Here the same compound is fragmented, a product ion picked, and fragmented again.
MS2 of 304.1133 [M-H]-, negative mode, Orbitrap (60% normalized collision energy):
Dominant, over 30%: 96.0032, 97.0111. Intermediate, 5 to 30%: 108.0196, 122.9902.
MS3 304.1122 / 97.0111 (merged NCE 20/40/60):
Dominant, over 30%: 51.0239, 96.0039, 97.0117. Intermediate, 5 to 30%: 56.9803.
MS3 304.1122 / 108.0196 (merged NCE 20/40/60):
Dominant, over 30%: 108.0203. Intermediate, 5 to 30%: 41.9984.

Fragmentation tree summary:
C15H18N3O2S-, minus C10H13N3O2 gives C5H5S-
C15H18N3O2S-, minus C11H16OS gives C4H2N3O-
1. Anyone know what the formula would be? C15H19N3O2S
2. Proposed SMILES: O1CCC(Cn2cc(NC(=O)Cc3cccs3)cn2)CC1
